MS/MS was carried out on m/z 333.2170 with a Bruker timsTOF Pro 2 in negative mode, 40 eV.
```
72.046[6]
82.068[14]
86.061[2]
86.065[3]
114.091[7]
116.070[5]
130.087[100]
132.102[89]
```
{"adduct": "[M-H]-", "neutral_mass": "334.2256", "candidate_formulas": "C17H32F2N2S (-3.4 ppm), C15H26N8O (+3.9 ppm), C19H30N2O3 (-4.1 ppm), C16H31FN2O4 (-7.5 ppm), C17H35O4P (-9.0 ppm); 17 CHNOPSFCl formulas within 10 ppm", "formula": "C19H30N2O3", "fragments": "132.102 C6H14NO2-; 130.087 C6H12NO2-; 114.091 C6H12NO-; 82.068 C5H8N-; 72.046 C3H6NO-", "smiles": "CC(O)CN(C(=O)NC1CCC(c2ccccc2)CC1)C(C)CO"}
